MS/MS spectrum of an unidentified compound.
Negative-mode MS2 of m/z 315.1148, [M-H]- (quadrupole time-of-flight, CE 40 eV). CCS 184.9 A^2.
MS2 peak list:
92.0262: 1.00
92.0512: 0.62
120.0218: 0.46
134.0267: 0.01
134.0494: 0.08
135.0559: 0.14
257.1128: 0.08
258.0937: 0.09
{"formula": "C17H17FN2O3", "smiles": "Cc1ccc(CNC(=O)c2ccc(OCC(N)=O)cc2)cc1F"}
